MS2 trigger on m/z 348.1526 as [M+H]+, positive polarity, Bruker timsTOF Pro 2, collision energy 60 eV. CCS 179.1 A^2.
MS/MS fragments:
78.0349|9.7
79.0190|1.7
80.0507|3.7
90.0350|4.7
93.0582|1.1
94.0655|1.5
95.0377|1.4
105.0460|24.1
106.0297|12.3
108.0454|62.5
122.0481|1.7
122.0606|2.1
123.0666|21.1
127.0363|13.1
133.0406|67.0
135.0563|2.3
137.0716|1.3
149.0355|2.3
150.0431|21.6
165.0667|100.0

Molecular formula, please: C18H19F2N3O2. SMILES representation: COc1ccc(CNC(=O)N(Cc2ccc(F)cc2F)C2CC2)cn1.
